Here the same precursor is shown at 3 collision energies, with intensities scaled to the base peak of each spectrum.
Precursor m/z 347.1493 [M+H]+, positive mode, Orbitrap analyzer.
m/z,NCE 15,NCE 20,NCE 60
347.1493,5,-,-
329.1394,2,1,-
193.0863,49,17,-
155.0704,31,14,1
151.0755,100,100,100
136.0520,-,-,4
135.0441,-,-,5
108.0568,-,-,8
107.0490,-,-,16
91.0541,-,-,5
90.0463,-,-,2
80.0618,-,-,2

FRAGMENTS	193.0863 C11H13O3+, 155.0704 C8H11O3+, 151.0755 C9H11O2+, 107.0490 C7H7O+
FORMULA	C19H22O6
CLASS	Linear 1,3-diarylpropanoids / Chalcones and dihydrochalcones
SMILES	COc1cc(O)c(C(=O)CCc2ccc(OC)c(OC)c2)c(OC)c1
NAME	3-(3,4-dimethoxyphenyl)-1-(2-hydroxy-4,6-dimethoxyphenyl)propan-1-one
